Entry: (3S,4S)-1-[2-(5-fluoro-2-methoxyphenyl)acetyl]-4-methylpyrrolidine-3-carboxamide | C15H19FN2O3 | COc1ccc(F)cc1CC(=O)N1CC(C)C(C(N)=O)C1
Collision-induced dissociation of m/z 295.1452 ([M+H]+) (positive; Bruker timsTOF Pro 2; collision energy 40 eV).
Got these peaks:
# ABUNDANT (over 30%)
139.056 [C8H8FO+] 112.076 [C6H10NO+] 109.045 [C7H6F+] 84.081 [C5H10N+]
# LESS ABUNDANT (5 to 30%)
129.102 [C6H13N2O+] 111.061 [C7H8F+] 100.076 [C5H10NO+] 83.049 [C5H7O+] 83.029 [C5H4F+]
CCS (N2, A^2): 166.1
